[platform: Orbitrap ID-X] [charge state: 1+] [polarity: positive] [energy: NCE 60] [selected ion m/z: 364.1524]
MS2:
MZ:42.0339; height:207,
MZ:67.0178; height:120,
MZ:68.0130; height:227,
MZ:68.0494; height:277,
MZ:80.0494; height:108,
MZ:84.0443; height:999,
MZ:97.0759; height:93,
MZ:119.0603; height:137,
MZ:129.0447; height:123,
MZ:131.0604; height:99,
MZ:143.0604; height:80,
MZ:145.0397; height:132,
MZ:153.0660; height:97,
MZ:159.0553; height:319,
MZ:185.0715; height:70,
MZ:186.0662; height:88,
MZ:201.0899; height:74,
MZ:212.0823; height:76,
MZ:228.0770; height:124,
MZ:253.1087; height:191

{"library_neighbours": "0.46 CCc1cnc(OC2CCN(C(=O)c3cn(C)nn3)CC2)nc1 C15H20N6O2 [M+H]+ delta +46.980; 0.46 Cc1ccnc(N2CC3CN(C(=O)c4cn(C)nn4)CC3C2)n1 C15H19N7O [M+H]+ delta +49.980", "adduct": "[M+H]+", "neutral_mass": "363.1444", "candidate_formulas": "C16H26ClNO6 (+0.7 ppm), C18H17N7O2 (+2.1 ppm), C16H22N5O3P (-2.5 ppm); 44 CHNOPSFCl formulas within 5 ppm", "formula": "C18H17N7O2", "fragments": "228.0770 C12H10N3O2+, 186.0662 C10H8N3O+, 143.0604 C9H7N2+, 68.0494 C4H6N+, 42.0339 C2H4N+", "smiles": "O=c1cc(C)nc(-c2cccc(NC(=O)c3cn(CCCC#N)nn3)c2)[nH]1"}
